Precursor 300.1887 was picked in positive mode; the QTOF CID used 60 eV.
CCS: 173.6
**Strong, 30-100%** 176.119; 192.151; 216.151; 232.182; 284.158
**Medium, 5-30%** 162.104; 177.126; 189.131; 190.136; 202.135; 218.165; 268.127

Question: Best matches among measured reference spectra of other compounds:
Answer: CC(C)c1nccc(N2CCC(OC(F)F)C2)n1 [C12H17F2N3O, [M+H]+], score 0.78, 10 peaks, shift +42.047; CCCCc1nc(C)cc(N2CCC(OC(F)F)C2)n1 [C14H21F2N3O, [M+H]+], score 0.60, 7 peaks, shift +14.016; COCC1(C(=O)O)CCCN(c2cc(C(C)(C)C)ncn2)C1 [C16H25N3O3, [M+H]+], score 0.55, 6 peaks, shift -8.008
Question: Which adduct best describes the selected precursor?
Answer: [M+H]+
Question: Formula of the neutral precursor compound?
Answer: C15H23F2N3O
Question: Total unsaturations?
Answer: 5
Question: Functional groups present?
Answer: pyrrolidine; pyrimidine
Question: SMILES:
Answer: CC(C)c1cc(N2CCC(OC(F)F)C2)nc(C(C)C)n1
Question: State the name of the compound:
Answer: 4-[(3S)-3-(difluoromethoxy)pyrrolidin-1-yl]-2,6-bis(propan-2-yl)pyrimidine
